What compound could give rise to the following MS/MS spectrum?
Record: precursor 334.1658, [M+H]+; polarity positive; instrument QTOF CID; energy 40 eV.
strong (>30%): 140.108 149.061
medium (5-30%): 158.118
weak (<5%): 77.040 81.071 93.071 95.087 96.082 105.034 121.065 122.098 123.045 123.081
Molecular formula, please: C18H23NO5. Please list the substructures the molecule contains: carboxylic acid; amide; benzene ring; piperidine. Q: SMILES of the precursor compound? O=C(O)CCC1CCCCN1C(=O)Cc1ccc2c(c1)OCCO2. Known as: 3-{1-[2-(2,3-dihydro-1,4-benzodioxin-6-yl)acetyl]piperidin-2-yl}propanoic acid.
